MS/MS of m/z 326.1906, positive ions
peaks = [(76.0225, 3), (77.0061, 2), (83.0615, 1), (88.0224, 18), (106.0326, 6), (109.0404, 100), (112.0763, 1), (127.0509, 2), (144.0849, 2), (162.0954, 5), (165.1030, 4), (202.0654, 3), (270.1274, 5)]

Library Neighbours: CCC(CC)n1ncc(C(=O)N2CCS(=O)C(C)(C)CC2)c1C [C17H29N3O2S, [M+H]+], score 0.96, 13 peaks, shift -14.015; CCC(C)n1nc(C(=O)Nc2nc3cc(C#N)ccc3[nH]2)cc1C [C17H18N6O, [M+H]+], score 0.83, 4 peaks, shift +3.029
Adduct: [M+H]+
Formula: C16H27N3O2S
Fragments: 270.1274 C12H20N3O2S+; 162.0954 C7H16NOS+; 109.0404 C5H5N2O+; 106.0326 C3H8NOS+; 88.0224 C3H6NS+
Smiles: Cc1nn(C(C)(C)C)cc1C(=O)N1CCS(=O)C(C)(C)CC1
Name: 4-(1-tert-butyl-3-methyl-1H-pyrazole-4-carbonyl)-7,7-dimethyl-1lambda4,4-thiazepan-1-one
Instrument: Bruker timsTOF Pro 2
Collision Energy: 40 eV
Ccs: 180.4
